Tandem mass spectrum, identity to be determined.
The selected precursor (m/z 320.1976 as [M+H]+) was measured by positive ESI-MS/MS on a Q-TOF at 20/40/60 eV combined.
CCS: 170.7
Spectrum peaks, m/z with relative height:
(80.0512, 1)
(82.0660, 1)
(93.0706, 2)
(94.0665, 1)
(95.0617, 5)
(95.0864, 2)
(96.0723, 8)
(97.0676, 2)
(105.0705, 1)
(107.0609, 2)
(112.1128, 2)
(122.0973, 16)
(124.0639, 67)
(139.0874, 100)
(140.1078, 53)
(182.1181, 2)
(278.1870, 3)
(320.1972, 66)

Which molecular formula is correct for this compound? C17H25N3O3. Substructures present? amide; methoxy; pyridine; piperidine. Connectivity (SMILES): COc1ncc(C)cc1NC(=O)CCC1CCN(C(C)=O)CC1. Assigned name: 3-(1-acetylpiperidin-4-yl)-N-(2-methoxy-5-methylpyridin-3-yl)propanamide.
